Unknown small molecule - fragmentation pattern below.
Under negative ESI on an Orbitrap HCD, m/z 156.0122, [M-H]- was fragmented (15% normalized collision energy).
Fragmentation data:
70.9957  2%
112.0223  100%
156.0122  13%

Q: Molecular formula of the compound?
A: C6H7NO2S
Q: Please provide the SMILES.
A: Cc1nsc(C)c1C(=O)O
